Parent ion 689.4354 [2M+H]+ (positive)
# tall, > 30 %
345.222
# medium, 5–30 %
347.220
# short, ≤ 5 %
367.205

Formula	C17H32N2O3S
Instrument	Bruker timsTOF Pro 2
Collision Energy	20 eV
Ccs	264.5
